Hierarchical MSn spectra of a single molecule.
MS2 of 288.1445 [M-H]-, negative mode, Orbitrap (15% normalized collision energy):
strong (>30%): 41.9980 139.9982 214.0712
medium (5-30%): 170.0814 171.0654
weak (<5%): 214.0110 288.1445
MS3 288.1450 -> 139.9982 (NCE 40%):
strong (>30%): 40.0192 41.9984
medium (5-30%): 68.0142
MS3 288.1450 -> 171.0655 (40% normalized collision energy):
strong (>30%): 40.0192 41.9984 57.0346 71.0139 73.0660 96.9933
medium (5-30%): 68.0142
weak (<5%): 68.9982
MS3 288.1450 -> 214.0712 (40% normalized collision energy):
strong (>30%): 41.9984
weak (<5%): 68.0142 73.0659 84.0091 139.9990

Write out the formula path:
C13H22NO6- -(C8H20O2)-> C5H2NO4-
C13H22NO6- -(C5H11NO2)-> C8H11O4-
C13H22NO6- -(C4H10O)-> C9H12NO5-
formula: C13H23NO6
name: Boc-d-asp-otbu
smiles: O=C(O)CC(NC(=O)OC(C)(C)C)C(=O)OC(C)(C)C
